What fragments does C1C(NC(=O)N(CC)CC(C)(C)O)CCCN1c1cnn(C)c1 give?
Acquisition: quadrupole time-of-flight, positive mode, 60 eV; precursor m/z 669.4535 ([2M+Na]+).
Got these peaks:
140.105:100 229.109:27 140.109:15 166.085:7 176.083:5 141.078:3 164.119:3
CCS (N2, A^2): 247.7
